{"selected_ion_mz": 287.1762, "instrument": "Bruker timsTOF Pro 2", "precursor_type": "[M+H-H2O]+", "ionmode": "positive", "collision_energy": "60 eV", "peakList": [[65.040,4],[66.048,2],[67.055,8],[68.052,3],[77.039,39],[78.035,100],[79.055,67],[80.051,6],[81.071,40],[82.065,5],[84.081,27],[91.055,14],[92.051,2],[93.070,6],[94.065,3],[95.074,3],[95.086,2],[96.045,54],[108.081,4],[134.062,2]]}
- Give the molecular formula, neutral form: C17H24N2O3
- Top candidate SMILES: CC(O)(CC(=O)N1CCC(Oc2ccccn2)CC1)C1CC1
